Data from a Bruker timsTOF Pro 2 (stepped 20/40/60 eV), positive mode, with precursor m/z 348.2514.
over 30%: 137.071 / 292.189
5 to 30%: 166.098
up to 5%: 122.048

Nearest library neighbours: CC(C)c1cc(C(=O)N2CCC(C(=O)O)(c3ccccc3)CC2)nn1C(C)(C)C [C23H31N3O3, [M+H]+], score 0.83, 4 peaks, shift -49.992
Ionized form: [M+H]+
Which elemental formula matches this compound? C17H29N7O
Which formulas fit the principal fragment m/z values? 292.189 C13H22N7O+, 166.098 C8H12N3O+, 137.071 C7H9N2O+, 122.048 C4H4N5+
Ring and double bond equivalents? 7
Which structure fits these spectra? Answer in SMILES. CCCCn1nnnc1CNC(=O)c1cc(C(C)C)n(C(C)(C)C)n1
Identify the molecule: 1-tert-butyl-N-[(1-butyl-1H-1,2,3,4-tetrazol-5-yl)methyl]-5-(propan-2-yl)-1H-pyrazole-3-carboxamide
